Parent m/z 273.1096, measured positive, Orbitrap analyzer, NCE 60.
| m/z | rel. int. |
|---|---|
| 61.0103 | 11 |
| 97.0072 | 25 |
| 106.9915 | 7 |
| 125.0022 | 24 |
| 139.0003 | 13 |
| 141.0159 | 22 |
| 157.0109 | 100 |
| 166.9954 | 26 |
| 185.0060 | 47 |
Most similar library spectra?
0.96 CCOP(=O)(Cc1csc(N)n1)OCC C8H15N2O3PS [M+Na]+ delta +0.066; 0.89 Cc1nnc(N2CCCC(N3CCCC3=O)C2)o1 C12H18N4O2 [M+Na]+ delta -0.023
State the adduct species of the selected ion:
[M+Na]+
Q: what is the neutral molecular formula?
C14H18O4
What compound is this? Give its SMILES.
CC(C)OC(=O)c1ccccc1C(=O)OC(C)C
Identity:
Diisopropyl phthalate
